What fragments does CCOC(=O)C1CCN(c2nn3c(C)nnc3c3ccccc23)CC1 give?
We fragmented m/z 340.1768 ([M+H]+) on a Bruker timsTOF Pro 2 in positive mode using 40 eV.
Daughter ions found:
{"mz_array": [82.0654, 128.0715, 143.0608, 185.0826, 197.1081, 212.0938, 243.1130, 266.1404, 271.1441, 294.1346, 312.1456, 340.1770],
 "intensity_array": [345, 442, 78, 200, 142, 999, 239, 235, 82, 117, 334, 191]}
CCS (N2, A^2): 184.7
